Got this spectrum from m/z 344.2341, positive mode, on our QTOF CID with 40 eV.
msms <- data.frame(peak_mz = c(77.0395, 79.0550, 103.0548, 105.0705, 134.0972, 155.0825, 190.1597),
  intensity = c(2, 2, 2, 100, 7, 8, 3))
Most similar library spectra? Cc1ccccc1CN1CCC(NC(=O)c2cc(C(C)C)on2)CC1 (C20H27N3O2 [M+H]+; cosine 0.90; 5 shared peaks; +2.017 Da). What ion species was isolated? [M+H]+. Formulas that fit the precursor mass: C15H32F3N3S (-0.2 ppm), C17H30FN3O3 (-0.9 ppm), C20H29N3O2 (+2.5 ppm), C17H33ClF3N (+4.3 ppm), C13H26FN9O (+7.0 ppm); 20 CHNOPSFCl formulas within 10 ppm. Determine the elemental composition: C20H29N3O2. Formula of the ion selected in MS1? C20H30N3O2+. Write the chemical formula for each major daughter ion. 155.0825 C7H11N2O2+; 134.0972 C9H12N+; 105.0705 C8H9+. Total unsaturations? 8. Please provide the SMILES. Cc1ccc(CN(Cc2nnc(C3CCCOC3)o2)C(C)(C)C)cc1.
